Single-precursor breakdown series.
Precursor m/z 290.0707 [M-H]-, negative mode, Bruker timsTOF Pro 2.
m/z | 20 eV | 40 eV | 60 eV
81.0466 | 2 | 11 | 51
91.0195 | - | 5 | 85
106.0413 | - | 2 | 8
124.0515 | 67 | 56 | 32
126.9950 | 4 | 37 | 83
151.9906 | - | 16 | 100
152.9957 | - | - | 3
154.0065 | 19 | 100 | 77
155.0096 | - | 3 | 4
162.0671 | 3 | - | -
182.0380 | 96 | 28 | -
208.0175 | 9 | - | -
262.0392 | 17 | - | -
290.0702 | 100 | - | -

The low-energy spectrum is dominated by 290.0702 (C14H13ClN3O2-), the high-energy spectrum by 151.9906 (C7H3ClNO-).
1. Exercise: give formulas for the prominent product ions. 262.0392 C12H9ClN3O2-, 182.0380 C9H9ClNO-, 154.0065 C7H5ClNO-, 151.9906 C7H3ClNO-, 126.9950 C6H4ClO-, 124.0515 C5H6N3O-, 91.0195 C6H3O-, 81.0466 C4H5N2-
2. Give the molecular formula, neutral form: C14H14ClN3O2
3. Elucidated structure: Cc1[nH]cnc1C(=O)NC1CCOc2c(Cl)cccc21
